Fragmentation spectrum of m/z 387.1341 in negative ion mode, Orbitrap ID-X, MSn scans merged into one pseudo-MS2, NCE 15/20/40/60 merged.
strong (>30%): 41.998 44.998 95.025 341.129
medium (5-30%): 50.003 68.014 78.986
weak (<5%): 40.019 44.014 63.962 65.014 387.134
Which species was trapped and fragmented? [M+HCOO]-
From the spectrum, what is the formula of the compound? C14H22N4O4S
Calculated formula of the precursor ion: C15H23N4O6S-
Which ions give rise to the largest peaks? 341.129 C14H21N4O4S-, 95.025 C4H3N2O-, 78.986 CH3O2S-, 68.014 C3H2NO-, 50.003 C3N-, 44.014 CH2NO-, 41.998 CNO-
Which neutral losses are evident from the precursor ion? CH2O2 (formic acid from the adduct) to 341.129
Give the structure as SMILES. CN(CC(=O)NC1CCC(Oc2ncccn2)CC1)S(C)(=O)=O
